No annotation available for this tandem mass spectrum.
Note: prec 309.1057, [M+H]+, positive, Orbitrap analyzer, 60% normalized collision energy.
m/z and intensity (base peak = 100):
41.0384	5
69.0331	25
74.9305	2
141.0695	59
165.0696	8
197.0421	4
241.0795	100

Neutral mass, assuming [M+H]+: 309.1057 - 1.0073 = 308.0984 Da.
Of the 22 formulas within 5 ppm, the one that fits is C18H16N2OS (+0.3 ppm, RDBE 12).
With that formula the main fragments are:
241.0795 C14H13N2S+, loss of C4H4O
141.0695 C11H9+, loss of C7H8N2OS
69.0331 C4H5O+, loss of C14H12N2S
41.0384 C3H5+, loss of C15H12N2OS
Q: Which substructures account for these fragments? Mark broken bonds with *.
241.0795 *Nc1ncc(Cc2cccc3ccccc23)s1
141.0695 *Cc1cccc2ccccc12
69.0331 *C(=O)C1CC1
Spectrum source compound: O=C(Nc1ncc(Cc2cccc3ccccc23)s1)C1CC1, C18H16N2OS.
